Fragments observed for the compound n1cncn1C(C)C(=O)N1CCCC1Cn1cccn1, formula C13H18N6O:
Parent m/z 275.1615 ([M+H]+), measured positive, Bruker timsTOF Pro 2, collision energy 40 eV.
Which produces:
mass=69.045;height=7 [C3H5N2+]|mass=82.065;height=10 [C5H8N+]|
mass=84.081;height=100 [C5H10N+]|mass=95.061;height=5 [C5H7N2+]|
mass=96.056;height=45 [C4H6N3+]|mass=110.097;height=25 [C7H12N+]|
mass=112.076;height=19 [C6H10NO+]|mass=123.067;height=3 [C5H7N4+]|
mass=138.092;height=32 [C8H12NO+]|mass=206.129;height=6 [C11H16N3O+]|
mass=207.125;height=69 [C10H15N4O+]
